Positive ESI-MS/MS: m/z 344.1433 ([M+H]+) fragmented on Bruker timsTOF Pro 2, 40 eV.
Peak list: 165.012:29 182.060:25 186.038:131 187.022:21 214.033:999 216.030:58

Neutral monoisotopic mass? 343.1354
Deduce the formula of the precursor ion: C18H22N3O2S+
Give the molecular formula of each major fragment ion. 214.033 C12H8NOS+, 186.038 C11H8NS+
Annotation, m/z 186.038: C11H8NS+
For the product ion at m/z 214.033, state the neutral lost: C6H14N2O
So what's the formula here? C18H21N3O2S
Sum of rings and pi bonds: 10
Functional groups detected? amide, benzene ring, pyridine
What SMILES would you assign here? CCNC(=O)CN(CC)C(=O)c1cccnc1Sc1ccccc1
